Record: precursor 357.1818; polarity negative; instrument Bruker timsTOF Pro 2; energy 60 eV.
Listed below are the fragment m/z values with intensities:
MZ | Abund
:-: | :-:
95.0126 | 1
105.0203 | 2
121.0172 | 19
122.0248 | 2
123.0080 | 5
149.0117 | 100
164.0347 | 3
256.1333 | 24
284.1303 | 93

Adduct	[M-H]-
Formula	C20H26N2O4
Smiles	O(C)c1ccc(NC(=O)C23CC4CC(CC(C4)C2)C3)cc1OCC(N)=O
